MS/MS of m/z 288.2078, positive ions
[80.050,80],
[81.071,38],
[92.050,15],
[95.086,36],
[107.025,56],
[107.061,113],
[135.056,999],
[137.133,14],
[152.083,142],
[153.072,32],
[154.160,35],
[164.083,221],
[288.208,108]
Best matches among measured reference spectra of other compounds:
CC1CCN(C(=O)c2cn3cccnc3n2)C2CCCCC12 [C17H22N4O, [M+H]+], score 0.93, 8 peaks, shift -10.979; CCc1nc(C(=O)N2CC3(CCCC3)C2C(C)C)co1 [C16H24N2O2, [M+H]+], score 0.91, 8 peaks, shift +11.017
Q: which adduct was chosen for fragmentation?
[M+H]+
Candidate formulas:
C14H26FN3O2 (-1.3 ppm), C17H25N3O (+2.7 ppm), C16H30ClNO (-3.7 ppm), C7H23F2N9O (+4.0 ppm), C12H25F4N3 (+7.2 ppm); 8 CHNOPSFCl formulas within 10 ppm
Formula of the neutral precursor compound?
C17H25N3O
Annotate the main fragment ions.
164.083 C8H10N3O+; 152.083 C7H10N3O+; 135.056 C7H7N2O+
Which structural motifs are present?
amide; imidazole
Translate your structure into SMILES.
CC(C)C1N(C(=O)c2c[nH]c(C3CC3)n2)CC12CCCC2
Instrument:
Bruker timsTOF Pro 2
Energy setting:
stepped 20/40/60 eV
Collision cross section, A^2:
175.3
